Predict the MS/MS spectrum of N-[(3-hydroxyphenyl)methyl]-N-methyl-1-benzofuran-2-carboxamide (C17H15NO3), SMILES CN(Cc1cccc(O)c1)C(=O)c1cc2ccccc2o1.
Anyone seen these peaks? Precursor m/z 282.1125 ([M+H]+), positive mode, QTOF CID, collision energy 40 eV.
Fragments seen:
77.0387 = 19 (C6H5+) / 79.0544 = 9 (C6H7+) / 107.0495 = 100 (C7H7O+) / 131.0494 = 2 (C9H7O+) / 145.0287 = 4 (C9H5O2+)
CCS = 165.4
